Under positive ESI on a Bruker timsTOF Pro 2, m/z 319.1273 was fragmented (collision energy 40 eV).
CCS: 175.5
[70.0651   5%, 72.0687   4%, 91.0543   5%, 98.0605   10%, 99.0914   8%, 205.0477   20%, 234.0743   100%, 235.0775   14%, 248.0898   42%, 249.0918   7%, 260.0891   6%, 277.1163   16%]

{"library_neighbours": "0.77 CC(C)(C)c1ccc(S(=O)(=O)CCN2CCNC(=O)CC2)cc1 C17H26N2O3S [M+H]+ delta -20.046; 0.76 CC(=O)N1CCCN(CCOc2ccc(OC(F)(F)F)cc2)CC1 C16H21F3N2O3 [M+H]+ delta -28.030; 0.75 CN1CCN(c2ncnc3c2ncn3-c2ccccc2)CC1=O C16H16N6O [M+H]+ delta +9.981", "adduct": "[M+H]+", "formula": "C14H17F3N2O3", "smiles": "O=C1CCN(CCOc2ccc(OC(F)(F)F)cc2)CCN1"}
